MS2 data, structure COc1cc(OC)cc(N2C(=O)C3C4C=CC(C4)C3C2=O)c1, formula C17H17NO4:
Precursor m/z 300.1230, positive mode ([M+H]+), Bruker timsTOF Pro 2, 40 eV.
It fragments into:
{234.077 ... 100 = C12H12NO4+ | 192.067 ... 47 = C10H10NO3+ | 122.037 ... 23 = C7H6O2+ | 137.061 ... 14 = C8H9O2+ | 206.082 ... 13 = C11H12NO3+ | 191.059 ... 12 = C10H9NO3+ | 219.054 ... 7 = C11H9NO4+ | 175.063 ... 7 = C10H9NO2+ | 155.071 ... 7 | 107.050 ... 6 = C7H7O+ | 77.040 ... 4 = C6H5+ | 154.064 ... 4}
CCS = 166.6
